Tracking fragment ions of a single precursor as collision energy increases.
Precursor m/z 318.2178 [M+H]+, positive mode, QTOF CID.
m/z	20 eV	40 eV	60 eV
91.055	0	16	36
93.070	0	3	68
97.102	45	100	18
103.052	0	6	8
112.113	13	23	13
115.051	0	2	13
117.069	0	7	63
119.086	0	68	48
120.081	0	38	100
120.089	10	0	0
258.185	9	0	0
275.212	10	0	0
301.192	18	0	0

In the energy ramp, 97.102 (C7H13+) starts as the base peak and 120.081 (C8H10N+) ends as it.
fragments	301.192 C18H25N2O2+, 120.081 C8H10N+, 119.086 C9H11+, 117.069 C9H9+, 115.051 C4H7N2O2+, 112.113 C7H14N+, 97.102 C7H13+, 93.070 C7H9+
formula	C18H27N3O2
smiles	Cc1cccc(C(CC(=O)NC2CCCCCC2)NC(N)=O)c1
